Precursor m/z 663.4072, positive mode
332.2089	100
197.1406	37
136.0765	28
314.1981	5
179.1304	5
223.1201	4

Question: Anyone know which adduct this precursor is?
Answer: [2M+H]+
Question: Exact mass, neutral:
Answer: 331.2008
Question: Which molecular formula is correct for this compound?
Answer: C17H25N5O2
Question: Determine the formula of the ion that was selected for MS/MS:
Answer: C34H51N10O4+
Question: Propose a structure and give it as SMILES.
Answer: CC(C)c1[nH]ccc1C(=O)NCC1CC(c2nncn2C)CC1O
Question: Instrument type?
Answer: Bruker timsTOF Pro 2
Question: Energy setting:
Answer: 40 eV
Question: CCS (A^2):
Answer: 255.0
